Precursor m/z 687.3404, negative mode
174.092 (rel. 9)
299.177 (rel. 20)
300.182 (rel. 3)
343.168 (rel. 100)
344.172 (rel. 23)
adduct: [2M-H]-
formula: C19H24N2O4
fragments: 343.168 C19H23N2O4-; 299.177 C18H23N2O2-; 174.092 C11H12NO-
smiles: c1(CN2CCCC2=O)ccc(C(=O)NC2(C(=O)O)CCCCC2)cc1
instrument: Bruker timsTOF Pro 2
collision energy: 20/40/60 eV combined
ccs: 261.2
